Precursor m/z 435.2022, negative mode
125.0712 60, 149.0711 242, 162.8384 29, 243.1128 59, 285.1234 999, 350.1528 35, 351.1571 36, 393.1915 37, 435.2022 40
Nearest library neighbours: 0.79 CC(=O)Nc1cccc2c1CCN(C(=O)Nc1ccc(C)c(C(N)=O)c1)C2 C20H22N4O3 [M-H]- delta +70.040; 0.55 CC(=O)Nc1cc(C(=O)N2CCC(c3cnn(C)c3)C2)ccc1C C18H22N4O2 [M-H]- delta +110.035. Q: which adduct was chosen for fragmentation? [M-H]-. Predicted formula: C24H28N4O4. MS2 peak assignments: 393.1915 C22H25N4O3-; 285.1234 C16H17N2O3-; 243.1128 C14H15N2O2-; 149.0711 C8H9N2O-. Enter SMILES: CC(=O)Nc1cccc(NC(=O)C2CCC(C(=O)Nc3cccc(NC(C)=O)c3)CC2)c1. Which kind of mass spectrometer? Orbitrap ID-X. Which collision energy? NCE 30.
